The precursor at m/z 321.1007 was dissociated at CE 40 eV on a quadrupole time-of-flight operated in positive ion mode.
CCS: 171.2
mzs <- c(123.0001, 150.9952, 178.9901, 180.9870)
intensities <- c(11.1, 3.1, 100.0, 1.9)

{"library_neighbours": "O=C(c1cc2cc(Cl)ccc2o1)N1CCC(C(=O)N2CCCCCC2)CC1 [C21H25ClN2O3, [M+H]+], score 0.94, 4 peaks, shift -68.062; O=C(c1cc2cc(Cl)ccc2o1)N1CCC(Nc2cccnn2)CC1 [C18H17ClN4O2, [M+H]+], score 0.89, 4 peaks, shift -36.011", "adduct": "[M+H]+", "neutral_mass": "320.0928", "candidate_formulas": "C11H14F2N4O5 (+0.6 ppm), C11H20ClF3N2OS (-0.9 ppm), C16H17ClN2O3 (+2.0 ppm); 75 CHNOPSFCl formulas within 10 ppm", "formula": "C16H17ClN2O3", "precursor_ion": "C16H18ClN2O3+", "smiles": "CC(=O)NC1CCN(C(=O)c2c(Cl)oc3ccccc23)CC1"}
